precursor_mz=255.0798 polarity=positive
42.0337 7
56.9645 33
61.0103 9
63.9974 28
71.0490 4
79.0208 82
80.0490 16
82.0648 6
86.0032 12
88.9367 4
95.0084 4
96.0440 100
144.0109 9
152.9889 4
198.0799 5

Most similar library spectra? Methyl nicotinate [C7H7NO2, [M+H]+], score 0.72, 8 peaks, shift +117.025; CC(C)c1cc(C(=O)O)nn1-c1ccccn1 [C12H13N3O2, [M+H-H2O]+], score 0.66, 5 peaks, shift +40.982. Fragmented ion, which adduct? [M+H-H2O]+. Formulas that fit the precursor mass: C11H16N2O4S (0.0 ppm), C11H22ClFS2 (-1.7 ppm), C14H12F4O (+2.4 ppm), C12H9FN6O (+3.3 ppm), C8H17FN2O5S (-4.2 ppm); 17 CHNOPSFCl formulas within 5 ppm. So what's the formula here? C11H16N2O4S. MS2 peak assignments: 144.0109 C5H6NO2S+, 96.0440 C5H6NO+, 82.0648 C5H8N+, 80.0490 C5H6N+, 42.0337 C2H4N+. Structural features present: carboxylic acid; sulfonamide; piperidine. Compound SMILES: Cn1ccc(S(=O)(=O)N2CCC(C(=O)O)CC2)c1. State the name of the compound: 1-[(1-methyl-1H-pyrrol-3-yl)sulfonyl]piperidine-4-carboxylic acid. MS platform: Orbitrap ID-X. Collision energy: NCE 60.
